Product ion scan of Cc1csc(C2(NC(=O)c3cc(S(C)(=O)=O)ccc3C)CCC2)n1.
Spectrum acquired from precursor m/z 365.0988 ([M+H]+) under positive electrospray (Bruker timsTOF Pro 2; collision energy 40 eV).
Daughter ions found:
big peaks: [137.030 [C7H7NS+] 152.054 [C8H10NS+]]
mid-size peaks: [107.050 197.028 [C9H9O3S+]]
small peaks: [112.022 [C5H6NS+] 150.038 [C8H8NS+] 169.032 [C8H9O2S+]]
Collision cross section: 189.5
